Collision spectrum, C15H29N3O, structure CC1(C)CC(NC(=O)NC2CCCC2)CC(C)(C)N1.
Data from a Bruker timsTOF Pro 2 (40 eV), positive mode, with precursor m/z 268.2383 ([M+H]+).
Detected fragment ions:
84.081 100 C5H10N+
123.117 33 C9H15+
81.070 21 C6H9+
129.103 8 C6H13N2O+
95.086 6 C7H11+
140.144 5 C9H18N+
183.149 3 C10H19N2O+
79.054 3 C6H7+
110.061 2 C6H8NO+
67.054 2 C5H7+
